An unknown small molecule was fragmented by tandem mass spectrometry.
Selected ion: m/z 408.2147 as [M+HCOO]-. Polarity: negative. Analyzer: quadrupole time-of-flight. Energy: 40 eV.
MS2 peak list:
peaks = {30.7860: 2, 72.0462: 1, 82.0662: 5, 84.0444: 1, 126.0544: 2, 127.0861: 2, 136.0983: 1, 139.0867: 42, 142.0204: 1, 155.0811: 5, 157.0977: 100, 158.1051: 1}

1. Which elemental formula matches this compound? C19H29N3O4
2. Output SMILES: CNC(=O)CC1CN(C(=O)NCc2ccc(C)cc2OC(C)C)CC1O
